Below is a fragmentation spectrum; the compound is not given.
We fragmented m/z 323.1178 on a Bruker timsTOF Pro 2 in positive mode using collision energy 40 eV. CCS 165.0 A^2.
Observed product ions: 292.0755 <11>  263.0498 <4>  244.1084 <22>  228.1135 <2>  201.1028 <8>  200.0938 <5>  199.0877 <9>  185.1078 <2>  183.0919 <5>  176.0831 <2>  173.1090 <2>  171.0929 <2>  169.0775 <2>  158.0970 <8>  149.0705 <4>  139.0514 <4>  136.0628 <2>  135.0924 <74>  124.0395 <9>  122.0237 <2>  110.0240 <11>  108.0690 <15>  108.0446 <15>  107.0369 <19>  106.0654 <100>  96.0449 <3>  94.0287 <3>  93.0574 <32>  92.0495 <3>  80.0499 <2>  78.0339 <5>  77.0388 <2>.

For [M+H]+ the neutral molecule weighs 323.1178 - 1.0073 = 322.1105.
Elemental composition C14H18N4O3S (+1.7 ppm, RDBE 8), picked from 60 formulas within 10 ppm.
Top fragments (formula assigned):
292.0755 C13H14N3O3S+, loss of methylamine (CH5N)
199.0877 C12H11N2O+, loss of C2H8N2O2S
135.0924 C8H11N2+, loss of C6H8N2O3S
108.0690 C6H8N2+, loss of C8H11N2O3S
108.0446 C6H6NO+, loss of C8H13N3O2S
106.0654 C7H8N+, loss of C7H11N3O3S
93.0574 C6H7N+, loss of C8H12N3O3S
Solution: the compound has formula C14H18N4O3S and SMILES CNS(=O)(=O)c1cc(C(=O)NCCc2cccnc2)n(C)c1.
